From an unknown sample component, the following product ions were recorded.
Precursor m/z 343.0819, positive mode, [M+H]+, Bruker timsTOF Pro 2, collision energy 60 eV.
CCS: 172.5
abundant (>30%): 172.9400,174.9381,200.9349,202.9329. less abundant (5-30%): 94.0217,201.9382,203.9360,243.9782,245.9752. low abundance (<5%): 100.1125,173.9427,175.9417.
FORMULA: C15H20BrFN2O
SMILES: CC1CCCN(CCNC(=O)c2cc(Br)ccc2F)C1
